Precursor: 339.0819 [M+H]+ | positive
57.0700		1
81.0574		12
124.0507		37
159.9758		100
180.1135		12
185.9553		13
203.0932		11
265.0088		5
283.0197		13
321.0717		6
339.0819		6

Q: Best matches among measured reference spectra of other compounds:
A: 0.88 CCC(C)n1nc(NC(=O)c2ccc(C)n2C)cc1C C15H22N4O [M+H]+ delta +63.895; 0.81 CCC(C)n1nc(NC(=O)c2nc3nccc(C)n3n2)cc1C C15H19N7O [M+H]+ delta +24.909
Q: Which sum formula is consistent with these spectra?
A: C14H19BrN4O
Q: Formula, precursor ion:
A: C14H20BrN4O+
Q: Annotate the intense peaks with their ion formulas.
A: 321.0717 C14H18BrN4+; 283.0197 C10H12BrN4O+; 203.0932 C10H11N4O+; 185.9553 C6H5BrNO+; 180.1135 C9H14N3O+; 159.9758 C5H7BrN+; 124.0507 C5H6N3O+; 81.0574 C5H7N+
Q: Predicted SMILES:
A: CCC(C)n1nc(NC(=O)c2cc(Br)cn2C)cc1C
Q: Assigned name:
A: 4-bromo-N-[1-(butan-2-yl)-5-methyl-1H-pyrazol-3-yl]-1-methyl-1H-pyrrole-2-carboxamide
Q: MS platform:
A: Orbitrap ID-X
Q: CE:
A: NCE 30
